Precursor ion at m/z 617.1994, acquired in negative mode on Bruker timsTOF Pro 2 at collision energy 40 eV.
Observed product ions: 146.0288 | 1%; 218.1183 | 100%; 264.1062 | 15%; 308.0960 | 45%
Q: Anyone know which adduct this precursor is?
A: [2M-H]-
Q: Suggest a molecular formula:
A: C15H19NO4S
Q: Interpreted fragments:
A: 308.0960 C15H18NO4S-; 264.1062 C14H18NO2S-; 218.1183 C13H16NO2-
Q: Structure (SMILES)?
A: C1(NC(=O)CCc2cccc(OC)c2)(C(=O)O)CCSC1
